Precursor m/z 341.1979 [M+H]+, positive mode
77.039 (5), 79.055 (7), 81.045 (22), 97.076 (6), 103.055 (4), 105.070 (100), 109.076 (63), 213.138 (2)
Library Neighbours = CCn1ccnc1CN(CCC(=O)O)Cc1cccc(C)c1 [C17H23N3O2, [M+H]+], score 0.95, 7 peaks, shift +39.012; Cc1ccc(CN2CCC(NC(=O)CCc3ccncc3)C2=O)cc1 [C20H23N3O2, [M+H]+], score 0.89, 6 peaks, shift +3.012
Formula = C19H24N4O2
Diagnostic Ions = 77.039 = phenyl
Groups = amide, lactam, benzene ring, pyrazole
Smiles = C1C(C(=O)NCc2cnn(CC)c2)CC(=O)N1Cc1ccc(C)cc1
Instrument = Bruker timsTOF Pro 2
Collision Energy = 40 eV
Ccs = 171.2
